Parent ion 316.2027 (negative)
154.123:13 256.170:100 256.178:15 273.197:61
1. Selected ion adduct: [M-H]-
2. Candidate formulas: C18H27N3O2 (-1.1 ppm), C11H27N9S (-3.3 ppm), C17H32ClNO2 (-6.9 ppm); 11 CHNOPSFCl formulas within 10 ppm
3. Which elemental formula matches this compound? C18H27N3O2
4. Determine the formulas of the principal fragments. 273.197 C17H25N2O-, 256.170 C17H22NO-, 154.123 C9H16NO-
5. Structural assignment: O=C(CC(NC(N)=O)c1cccc(C)c1)NC1CCCCCC1
6. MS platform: Bruker timsTOF Pro 2
7. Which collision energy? 20 eV
8. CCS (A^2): 183.1
